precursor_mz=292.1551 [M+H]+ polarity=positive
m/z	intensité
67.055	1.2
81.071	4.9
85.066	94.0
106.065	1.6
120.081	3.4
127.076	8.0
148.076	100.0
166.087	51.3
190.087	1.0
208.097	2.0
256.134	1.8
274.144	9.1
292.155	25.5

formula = C16H21NO4
smiles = O=C(O)CCc1cccc(NC(=O)CC2CCCCO2)c1
instrument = Bruker timsTOF Pro 2
collision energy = 20 eV
ccs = 168.1
